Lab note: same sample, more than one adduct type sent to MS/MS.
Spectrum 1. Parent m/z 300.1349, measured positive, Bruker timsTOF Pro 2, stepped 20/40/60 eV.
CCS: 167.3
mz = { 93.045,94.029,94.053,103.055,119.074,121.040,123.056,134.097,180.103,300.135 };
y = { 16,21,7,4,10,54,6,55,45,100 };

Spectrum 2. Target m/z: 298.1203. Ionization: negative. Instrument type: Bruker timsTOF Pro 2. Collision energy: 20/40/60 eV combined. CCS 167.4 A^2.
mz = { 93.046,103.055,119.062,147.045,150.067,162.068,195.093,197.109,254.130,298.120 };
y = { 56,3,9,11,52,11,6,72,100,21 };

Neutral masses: 299.1276 from 300.1349 as [M+H]+; 299.1276 from 298.1203 as [M-H]-.
{"formula": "C16H17N3O3", "fragments": "from the [M+H]+ precursor, 180.103 C10H14NO2+; 134.097 C9H12N+; 121.040 C6H5N2O+; 119.074 C8H9N+; 93.045 C5H5N2+", "name": "2-[N-methyl-1-(4-methylpyrimidin-5-yl)formamido]-3-phenylpropanoic acid", "smiles": "Cc1ncncc1C(=O)N(C)C(Cc1ccccc1)C(=O)O"}
